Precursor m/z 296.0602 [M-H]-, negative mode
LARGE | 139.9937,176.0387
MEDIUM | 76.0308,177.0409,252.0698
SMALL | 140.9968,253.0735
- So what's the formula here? C13H15NO5S
- Assign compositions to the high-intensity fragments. 252.0698 C12H14NO3S-, 176.0387 C6H10NO3S-, 139.9937 C6H4O2S-
- What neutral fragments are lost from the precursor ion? CO2 (carbon dioxide) to 252.0698
- Tentative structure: O=C(O)c1ccc(S(=O)(=O)NC2CC3CCC2O3)cc1
- Instrument: Bruker timsTOF Pro 2
- CE: 40 eV
- CCS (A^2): 192.0
